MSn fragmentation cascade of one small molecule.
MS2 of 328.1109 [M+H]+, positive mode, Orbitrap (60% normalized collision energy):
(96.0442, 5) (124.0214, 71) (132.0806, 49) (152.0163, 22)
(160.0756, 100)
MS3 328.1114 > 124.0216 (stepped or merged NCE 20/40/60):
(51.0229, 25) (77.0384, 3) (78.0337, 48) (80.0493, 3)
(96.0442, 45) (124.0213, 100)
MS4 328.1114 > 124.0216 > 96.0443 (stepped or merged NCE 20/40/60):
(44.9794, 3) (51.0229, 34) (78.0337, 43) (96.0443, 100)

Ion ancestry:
C17H18N3O2S+ -(C11H12N2O2)-> C6H6NS+
{"formula": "C17H17N3O2S", "smiles": "O=C(CSc1ccccn1)NCc1ccc2c(c1)CCC(=O)N2"}
